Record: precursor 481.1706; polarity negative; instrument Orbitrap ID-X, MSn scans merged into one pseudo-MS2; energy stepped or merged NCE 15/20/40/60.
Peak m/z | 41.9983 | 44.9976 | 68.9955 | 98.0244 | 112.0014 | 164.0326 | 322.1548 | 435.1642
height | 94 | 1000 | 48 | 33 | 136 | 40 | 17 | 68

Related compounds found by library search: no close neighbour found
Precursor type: [M+HCOO]-
Which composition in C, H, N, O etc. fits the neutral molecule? C21H23F3N4O3
Label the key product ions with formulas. 435.1642 C21H22F3N4O3-; 68.9955 CF3-; 41.9983 CNO-
So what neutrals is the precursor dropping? CH2O2 (formic acid from the adduct) to 435.1642
Any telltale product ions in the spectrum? 41.9983 = cyanate
How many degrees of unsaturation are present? 11
Q: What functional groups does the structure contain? amide, lactam, benzene ring, piperidine, trifluoromethyl
Best-matching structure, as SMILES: Cc1ccc(N2CC(C(=O)N3CCC(c4nnc(C(F)(F)F)o4)CC3)CC2=O)cc1C
